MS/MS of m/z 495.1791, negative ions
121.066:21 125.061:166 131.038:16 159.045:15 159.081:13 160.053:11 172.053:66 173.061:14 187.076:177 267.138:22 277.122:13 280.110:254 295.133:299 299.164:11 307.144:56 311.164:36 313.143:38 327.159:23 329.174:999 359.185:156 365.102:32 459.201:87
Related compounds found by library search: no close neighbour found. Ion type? [M+Cl]-. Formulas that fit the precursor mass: C25H32O8 (0.0 ppm), C21H28F4N4O3 (-0.1 ppm), C21H43Cl2O2PS (-0.3 ppm); 91 CHNOPSFCl formulas within 5 ppm. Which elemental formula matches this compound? C25H32O8. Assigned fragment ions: 295.133 C19H19O3-, 280.110 C18H16O3-, 187.076 C12H11O2-. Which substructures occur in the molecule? carboxylic acid; ester; ketone; alcohol; steroid-type tetracycle. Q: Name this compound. Prednisolone hemisuccinate. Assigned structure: CC12C=CC(=O)C=C1CCC1C2C(O)CC2(C)C1CCC2(O)C(=O)COC(=O)CCC(=O)O. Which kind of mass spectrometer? Orbitrap ID-X. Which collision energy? stepped or merged NCE 20/60.
